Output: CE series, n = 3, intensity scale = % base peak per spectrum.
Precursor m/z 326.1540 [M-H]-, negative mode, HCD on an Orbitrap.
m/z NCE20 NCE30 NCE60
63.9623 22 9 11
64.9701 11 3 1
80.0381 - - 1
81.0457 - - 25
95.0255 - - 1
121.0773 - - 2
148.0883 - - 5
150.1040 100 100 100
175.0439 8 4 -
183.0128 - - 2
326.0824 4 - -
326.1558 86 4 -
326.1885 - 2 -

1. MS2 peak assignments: 150.1040 C8H12N3-; 81.0457 C4H5N2-; 64.9701 HO2S-; 63.9623 O2S-
2. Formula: C15H25N3O3S
3. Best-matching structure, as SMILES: O=S(=O)(CCC1CCCOC1)N1CCCC(c2ccn[nH]2)C1
4. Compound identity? 1-[2-(oxan-3-yl)ethanesulfonyl]-3-(1H-pyrazol-5-yl)piperidine
